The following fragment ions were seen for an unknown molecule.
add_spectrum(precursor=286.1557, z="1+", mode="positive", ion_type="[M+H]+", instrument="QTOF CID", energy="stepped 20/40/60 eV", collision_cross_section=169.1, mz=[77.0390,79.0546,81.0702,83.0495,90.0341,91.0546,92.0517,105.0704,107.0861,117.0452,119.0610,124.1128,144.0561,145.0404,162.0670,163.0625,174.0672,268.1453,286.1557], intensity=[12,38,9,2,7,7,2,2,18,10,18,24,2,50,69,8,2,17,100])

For [M+H]+ the neutral molecule weighs 286.1557 - 1.0073 = 285.1484.
With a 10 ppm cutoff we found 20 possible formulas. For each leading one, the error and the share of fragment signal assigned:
C16H19N3O2 +2.4 ppm, 97%
C11H20ClN7 +5.4 ppm, 89%
C9H16FN9O +7.9 ppm, 82%
The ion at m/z 268.1453 discriminates the candidates: C16H19N3O2 gives C16H18N3O+, while C11H20ClN7 offers no subformula.
Fragment-based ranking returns C16H19N3O2; error = +2.4 ppm, RDBE = 9.
The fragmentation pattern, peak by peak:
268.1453 C16H18N3O+, loss of water (H2O)
162.0670 C8H8N3O+, loss of C8H12O
145.0404 C8H5N2O+, loss of C8H15NO
124.1128 C8H14N+, loss of C8H6N2O2
119.0610 C7H7N2+, loss of C9H13NO2
107.0861 C8H11+, loss of C8H9N3O2
79.0546 C6H7+, loss of C10H13N3O2
Here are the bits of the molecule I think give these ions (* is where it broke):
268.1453 *CC1C2CCC(C2)C1NC(=O)c1nc2ccccc2[nH]1
162.0670 *NC(=O)c1nc2ccccc2[nH]1
145.0404 *C(=O)c1nc2ccccc2[nH]1
124.1128 *CC1C2CCC(C2)C1N*
Taken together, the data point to n1c(C(=O)NC2C3CCC(C3)C2CO)[nH]c2ccccc12 (C16H19N3O2).
